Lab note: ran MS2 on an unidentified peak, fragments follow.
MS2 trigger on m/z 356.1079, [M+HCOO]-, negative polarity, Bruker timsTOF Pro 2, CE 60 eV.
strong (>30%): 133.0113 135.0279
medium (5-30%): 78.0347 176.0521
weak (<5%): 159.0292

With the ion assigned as [M+HCOO]-, the free molecule has mass 356.1079 - 44.9982 = 311.1097.
A 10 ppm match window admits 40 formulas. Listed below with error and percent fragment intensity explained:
C17H17N3OS +1.5 ppm, 100%
C12H12F3N7 -3.0 ppm, 100%
C14H15F2N3O3 +5.0 ppm, 100%
C10H14FN9S +6.4 ppm, 100%
C17H17N3OS and C12H12F3N7 tie on the fragments. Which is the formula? C17H17N3OS (+1.5 ppm, RDBE 11).
Interpretation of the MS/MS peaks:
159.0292 C10H7S-, loss of C8H11N3O3
135.0279 C8H7S-, loss of C10H11N3O3
133.0113 C8H5S-, loss of C10H13N3O3
78.0347 C5H4N-, loss of C13H14N2O3S
Fragments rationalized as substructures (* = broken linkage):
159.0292 *C(C)c1csc2ccccc12
135.0279 *c1csc2ccccc12
133.0113 *c1csc2ccccc12
78.0347 *c1ccncc1
The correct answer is 3-[1-(1-benzothiophen-3-yl)ethyl]-1-[(pyridin-4-yl)methyl]urea, C17H17N3OS, SMILES CC(NC(=O)NCc1ccncc1)c1csc2ccccc12.
Stereochemical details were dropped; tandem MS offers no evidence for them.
